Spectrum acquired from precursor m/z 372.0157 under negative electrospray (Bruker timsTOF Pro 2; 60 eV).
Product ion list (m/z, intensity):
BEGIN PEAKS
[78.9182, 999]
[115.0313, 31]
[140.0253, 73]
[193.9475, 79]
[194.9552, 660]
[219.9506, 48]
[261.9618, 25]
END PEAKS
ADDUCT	[M-H]-
FORMULA	C17H13BrFN3O
PRECURSOR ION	C17H12BrFN3O-
FRAGMENTS	219.9506 C8H3BrN3-; 194.9552 C7H4BrN2-; 193.9475 C7H3BrN2-; 140.0253 C8H2N3-; 78.9182 Br-
DIAGNOSTIC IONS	78.9182 = bromide
GROUPS	amide; benzene ring; pyridine; aryl fluoride; aryl bromide
SMILES	c1cc(C2CC2NC(=O)c2c[nH]c3ncc(Br)cc23)ccc1F
